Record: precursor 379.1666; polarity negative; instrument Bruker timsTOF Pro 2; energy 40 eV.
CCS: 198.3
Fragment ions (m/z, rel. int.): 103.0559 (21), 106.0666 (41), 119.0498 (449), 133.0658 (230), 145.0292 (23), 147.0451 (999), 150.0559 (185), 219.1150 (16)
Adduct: [M-H]-
Formula: C22H24N2O4
Smiles: O1CC(C(=O)Nc2cccc(C(=O)N3CCOCC3)c2C)Cc2ccccc21
